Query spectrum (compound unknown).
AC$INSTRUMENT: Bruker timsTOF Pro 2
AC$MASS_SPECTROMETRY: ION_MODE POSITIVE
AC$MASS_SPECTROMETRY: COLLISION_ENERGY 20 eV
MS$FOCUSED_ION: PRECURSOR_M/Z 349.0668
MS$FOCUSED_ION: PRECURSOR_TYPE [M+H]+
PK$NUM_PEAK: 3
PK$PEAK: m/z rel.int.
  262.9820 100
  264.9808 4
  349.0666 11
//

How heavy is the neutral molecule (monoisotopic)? 348.0586
Determine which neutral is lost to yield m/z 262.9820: C4H10N2
Identify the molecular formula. C15H17BrN4O
Substructures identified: amide; secondary amine; benzene ring; piperazine; pyrazole; aryl bromide
Canonical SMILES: Cc1c(C(=O)N2CCNCC2)cnn1-c1cccc(Br)c1
